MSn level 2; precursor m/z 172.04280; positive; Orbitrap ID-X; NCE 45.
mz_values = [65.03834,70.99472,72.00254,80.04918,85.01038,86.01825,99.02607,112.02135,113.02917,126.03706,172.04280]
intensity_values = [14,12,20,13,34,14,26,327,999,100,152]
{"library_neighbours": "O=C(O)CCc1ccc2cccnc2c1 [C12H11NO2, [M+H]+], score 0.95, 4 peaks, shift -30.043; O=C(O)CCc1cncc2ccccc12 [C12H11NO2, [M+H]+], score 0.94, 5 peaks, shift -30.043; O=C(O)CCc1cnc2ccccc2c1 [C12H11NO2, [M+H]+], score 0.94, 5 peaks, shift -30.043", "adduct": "[M+H]+", "candidate_formulas": "C7H9NO2S (+0.7 ppm), C5H3F2N5 (-0.7 ppm)", "formula": "C7H9NO2S", "rdbe": "4", "smiles": "Cc1ncsc1CCC(=O)O"}
